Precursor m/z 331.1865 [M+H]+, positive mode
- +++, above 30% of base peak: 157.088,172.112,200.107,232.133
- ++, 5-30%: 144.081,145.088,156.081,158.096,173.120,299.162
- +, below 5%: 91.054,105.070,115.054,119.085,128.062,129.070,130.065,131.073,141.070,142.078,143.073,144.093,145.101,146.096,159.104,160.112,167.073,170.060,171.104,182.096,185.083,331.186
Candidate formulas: C15H26N2O6 (+0.4 ppm), C10H27ClN6O4 (+3.0 ppm), C16H24F6 (+3.0 ppm), C16H22N6O2 (-3.6 ppm), C8H24ClFN10O (-4.5 ppm); 20 CHNOPSFCl formulas within 5 ppm. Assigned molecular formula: C16H22N6O2. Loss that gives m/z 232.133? C2H5N5. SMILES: COC(=O)N1CCCC(Nc2nnn(C)n2)c2cc(C)cc(C)c21. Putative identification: methyl 7,9-dimethyl-5-((2-methyl-2H-tetrazol-5-yl)amino)-2,3,4,5-tetrahydro-1H-benzo[b]azepine-1-carboxylate. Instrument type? Orbitrap ID-X, MSn scans merged into one pseudo-MS2. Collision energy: stepped or merged NCE 15/20/40/60.
